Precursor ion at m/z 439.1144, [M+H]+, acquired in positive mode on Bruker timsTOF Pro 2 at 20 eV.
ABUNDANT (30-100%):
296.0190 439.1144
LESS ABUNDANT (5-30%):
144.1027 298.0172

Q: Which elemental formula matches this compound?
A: C20H20F2N2O5S
Q: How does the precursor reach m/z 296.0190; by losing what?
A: C7H13NO2
Q: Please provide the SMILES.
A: COC(=O)C1CCN(C(=O)c2ccc(NS(=O)(=O)c3ccc(F)c(F)c3)cc2)CC1
